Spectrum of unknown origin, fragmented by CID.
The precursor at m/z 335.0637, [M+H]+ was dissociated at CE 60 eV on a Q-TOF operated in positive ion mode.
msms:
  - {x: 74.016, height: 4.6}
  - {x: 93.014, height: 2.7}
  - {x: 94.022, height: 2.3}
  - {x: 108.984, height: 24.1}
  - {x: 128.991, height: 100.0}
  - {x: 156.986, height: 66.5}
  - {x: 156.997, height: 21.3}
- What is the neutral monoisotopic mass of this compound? 334.0554
- Composition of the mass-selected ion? C13H17ClFN2O3S+
- Assign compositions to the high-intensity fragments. 128.991 C6H3ClF+, 108.984 C6H2Cl+
- The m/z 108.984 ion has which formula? C6H2Cl+
- Neutral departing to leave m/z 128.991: C7H14N2O3S
- Write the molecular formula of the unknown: C13H16ClFN2O3S
- What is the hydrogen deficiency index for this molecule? 6
- What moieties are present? amide, sulfonamide, benzene ring, piperazine, aryl fluoride, aryl chloride
- Putative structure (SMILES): CC1CN(C(=O)c2cccc(Cl)c2F)CCN1S(C)(=O)=O
- Any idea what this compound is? (2S)-4-(3-chloro-2-fluorobenzoyl)-1-methanesulfonyl-2-methylpiperazine
